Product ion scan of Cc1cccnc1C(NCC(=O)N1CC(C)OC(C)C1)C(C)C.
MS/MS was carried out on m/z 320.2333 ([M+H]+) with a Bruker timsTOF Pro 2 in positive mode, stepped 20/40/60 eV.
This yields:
148.113	100	C10H14N+
320.234	36	C18H30N3O2+
177.139	32	C11H17N2+
107.073	21	C7H9N+
118.066	18	C8H8N+
106.066	17	C7H8N+
132.081	10	C9H10N+
205.134	8	C12H17N2O+
133.088	7	C9H11N+
92.050	4	C6H6N+
120.081	3	C8H10N+
116.108	3	C6H14NO+
79.055	3	C6H7+
173.129	3	C8H17N2O2+
CCS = 184.0
